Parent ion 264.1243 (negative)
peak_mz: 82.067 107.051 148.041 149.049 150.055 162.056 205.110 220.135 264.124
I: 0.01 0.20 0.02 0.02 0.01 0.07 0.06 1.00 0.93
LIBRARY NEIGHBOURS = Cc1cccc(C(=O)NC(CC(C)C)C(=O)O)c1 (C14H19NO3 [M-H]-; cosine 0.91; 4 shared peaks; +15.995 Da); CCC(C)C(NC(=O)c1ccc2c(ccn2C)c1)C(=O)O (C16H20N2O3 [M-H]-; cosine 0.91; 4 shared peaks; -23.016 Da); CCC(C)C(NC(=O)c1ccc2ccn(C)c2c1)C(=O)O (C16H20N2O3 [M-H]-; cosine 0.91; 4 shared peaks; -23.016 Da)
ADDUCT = [M-H]-
FORMULA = C14H19NO4
NEUTRAL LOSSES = CO2 (carbon dioxide) to 220.135
SMILES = COc1ccc(C(=O)NC(CC(C)C)C(=O)O)cc1
INSTRUMENT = Bruker timsTOF Pro 2
COLLISION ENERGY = 20 eV
CCS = 170.3
